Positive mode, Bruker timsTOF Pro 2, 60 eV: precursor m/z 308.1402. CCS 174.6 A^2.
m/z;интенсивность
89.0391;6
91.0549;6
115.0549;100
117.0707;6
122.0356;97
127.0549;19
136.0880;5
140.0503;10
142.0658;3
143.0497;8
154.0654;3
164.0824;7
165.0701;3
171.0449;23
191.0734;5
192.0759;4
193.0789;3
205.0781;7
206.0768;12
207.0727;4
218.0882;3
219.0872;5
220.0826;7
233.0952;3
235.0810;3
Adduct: [M+H]+
Formula: C18H17N3O2
Groups: amide; benzene ring; furan; pyrazole
Smiles: c1(-c2ccoc2C(=O)Nc2cc3n(n2)CCCC3)ccccc1
